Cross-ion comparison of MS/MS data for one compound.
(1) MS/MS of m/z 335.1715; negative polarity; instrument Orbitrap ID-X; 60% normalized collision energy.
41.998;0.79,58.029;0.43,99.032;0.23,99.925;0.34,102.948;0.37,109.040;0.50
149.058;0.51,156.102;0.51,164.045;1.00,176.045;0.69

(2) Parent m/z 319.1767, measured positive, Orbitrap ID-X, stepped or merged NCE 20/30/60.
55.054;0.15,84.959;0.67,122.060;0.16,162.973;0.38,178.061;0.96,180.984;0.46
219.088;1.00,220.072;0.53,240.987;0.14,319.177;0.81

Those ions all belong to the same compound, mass 336.1788 from 335.1715 as [M-H]-, 336.1800 from 319.1767 as [M+H-H2O]+.
Formula	C16H24N4O4
Fragments	from the [M+H-H2O]+ precursor, 220.072 C10H10N3O3+; 219.088 C10H11N4O2+; 178.061 C8H8N3O2+; 122.060 C7H8NO+; 55.054 C4H7+
Smiles	C(Cc1c(C)[nH]c2cc(=O)[nH]n2c1=O)C(=O)NC(CO)C(C)CC
